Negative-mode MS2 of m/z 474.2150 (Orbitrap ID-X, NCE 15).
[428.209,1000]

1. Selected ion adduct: [M+HCOO]-
2. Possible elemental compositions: C14H32FN7O5S (-0.4 ppm), C19H32ClF4N3O (-0.5 ppm), C25H27N5O2 (+0.8 ppm), C20H30F3N5S (-1.4 ppm), C25H35NOS2 (+1.8 ppm); 46 CHNOPSFCl formulas within 5 ppm
3. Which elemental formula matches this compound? C25H27N5O2
4. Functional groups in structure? amide; benzene ring; pyrrolidine
5. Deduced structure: Cn1cnnc1-c1cccc(NC(=O)C2CC3CCCCC3N2C(=O)c2ccccc2)c1
